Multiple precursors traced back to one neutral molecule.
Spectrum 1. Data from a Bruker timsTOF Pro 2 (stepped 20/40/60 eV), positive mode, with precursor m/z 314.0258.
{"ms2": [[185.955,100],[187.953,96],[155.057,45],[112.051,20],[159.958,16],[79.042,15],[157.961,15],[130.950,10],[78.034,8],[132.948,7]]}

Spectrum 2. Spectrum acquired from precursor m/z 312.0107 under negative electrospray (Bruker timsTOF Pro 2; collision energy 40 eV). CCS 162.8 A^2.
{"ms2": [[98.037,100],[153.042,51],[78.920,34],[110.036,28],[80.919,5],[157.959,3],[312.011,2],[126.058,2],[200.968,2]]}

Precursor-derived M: 313.0185 from 314.0258 as [M+H]+; 313.0180 from 312.0107 as [M-H]-.
{"formula": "C10H12BrN5O2", "fragments": "from the [M+H]+ precursor, 185.955 C6H5BrNO+; 157.961 C5H5BrN+; 155.057 C5H7N4O2+; 112.051 C4H6N3O+; 79.042 C5H5N+", "smiles": "c1(=O)[nH]nc(CCNC(=O)c2cc(Br)cn2C)[nH]1"}
